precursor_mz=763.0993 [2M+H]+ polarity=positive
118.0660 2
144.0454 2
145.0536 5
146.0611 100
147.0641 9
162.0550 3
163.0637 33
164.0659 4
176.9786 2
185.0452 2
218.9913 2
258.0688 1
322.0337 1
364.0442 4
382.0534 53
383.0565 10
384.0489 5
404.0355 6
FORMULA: C15H15N3O5S2
SMILES: CC(=O)Nc1nc(C)c(S(=O)(=O)N2CCc3cccc(C(=O)O)c32)s1
NAME: 1-[(2-acetamido-4-methyl-1,3-thiazol-5-yl)sulfonyl]-2,3-dihydro-1H-indole-7-carboxylic acid
INSTRUMENT: Bruker timsTOF Pro 2
COLLISION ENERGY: stepped 20/40/60 eV
CCS: 257.9
